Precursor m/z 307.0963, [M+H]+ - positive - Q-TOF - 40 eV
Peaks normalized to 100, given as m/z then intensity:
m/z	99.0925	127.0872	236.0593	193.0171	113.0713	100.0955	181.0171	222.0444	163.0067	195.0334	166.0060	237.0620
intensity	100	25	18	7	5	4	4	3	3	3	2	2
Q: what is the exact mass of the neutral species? 306.0884. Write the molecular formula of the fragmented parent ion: C14H16ClN4O2+. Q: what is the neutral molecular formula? C14H15ClN4O2. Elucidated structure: CN1CCN(Cc2nc3ccc(Cl)cc3c(=O)[nH]2)CC1=O.
